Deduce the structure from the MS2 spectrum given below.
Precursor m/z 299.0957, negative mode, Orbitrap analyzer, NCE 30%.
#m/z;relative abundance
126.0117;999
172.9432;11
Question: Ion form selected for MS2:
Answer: [M-H]-
Question: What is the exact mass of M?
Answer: 300.1029
Question: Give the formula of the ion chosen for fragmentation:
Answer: C17H16ClN2O-
Question: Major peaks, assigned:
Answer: 126.0117 C6H5ClN-
Question: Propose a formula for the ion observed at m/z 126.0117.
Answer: C6H5ClN-
Question: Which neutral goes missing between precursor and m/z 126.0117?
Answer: C11H11NO
Question: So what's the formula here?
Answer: C17H17ClN2O
Question: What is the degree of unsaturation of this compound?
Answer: 10
Question: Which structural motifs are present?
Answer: urea, benzene ring, aryl chloride
Question: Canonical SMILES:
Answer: O=C(Nc1ccc(Cl)cc1)NC1CCCc2ccccc21
